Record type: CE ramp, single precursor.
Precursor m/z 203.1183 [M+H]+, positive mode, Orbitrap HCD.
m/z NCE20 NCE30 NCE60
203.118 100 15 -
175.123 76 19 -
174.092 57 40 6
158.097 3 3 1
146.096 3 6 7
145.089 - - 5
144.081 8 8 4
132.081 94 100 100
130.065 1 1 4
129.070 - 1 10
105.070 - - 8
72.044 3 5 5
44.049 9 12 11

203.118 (C12H15N2O+) dominates at low energy and 132.081 (C9H10N+) at high energy.
{"fragments": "175.123 C11H15N2+, 174.092 C11H12NO+, 132.081 C9H10N+, 44.049 C2H6N+", "formula": "C12H14N2O", "smiles": "O=C1CNCC2c3ccccc3CCN12", "name": "L-Praziquanamine"}
